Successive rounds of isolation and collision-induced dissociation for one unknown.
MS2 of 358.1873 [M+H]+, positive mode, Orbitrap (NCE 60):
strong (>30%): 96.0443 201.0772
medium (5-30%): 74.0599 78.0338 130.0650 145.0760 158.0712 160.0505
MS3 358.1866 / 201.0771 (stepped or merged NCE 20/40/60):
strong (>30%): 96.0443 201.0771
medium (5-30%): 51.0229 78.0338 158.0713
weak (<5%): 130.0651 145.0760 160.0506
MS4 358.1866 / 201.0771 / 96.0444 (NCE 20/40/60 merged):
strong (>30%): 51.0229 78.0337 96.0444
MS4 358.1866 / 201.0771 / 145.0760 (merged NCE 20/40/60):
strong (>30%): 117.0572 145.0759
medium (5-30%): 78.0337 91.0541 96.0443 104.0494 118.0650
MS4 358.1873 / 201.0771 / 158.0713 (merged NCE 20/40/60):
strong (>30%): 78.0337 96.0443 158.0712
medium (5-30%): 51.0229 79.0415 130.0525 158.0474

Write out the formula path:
C18H24N5O3+, minus C8H15NO2 gives C10H9N4O+, minus C5H3N3 gives C5H6NO+
C18H24N5O3+, minus C8H15NO2 gives C10H9N4O+, minus CN2O gives C9H9N2+
C18H24N5O3+, minus C8H15NO2 gives C10H9N4O+, minus CHNO gives C9H8N3+
Neutral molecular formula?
C18H23N5O3
Structure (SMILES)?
Cc1cc(NC(=O)N2CCOC3(CCCOC3)C2)n(-c2ccccn2)n1
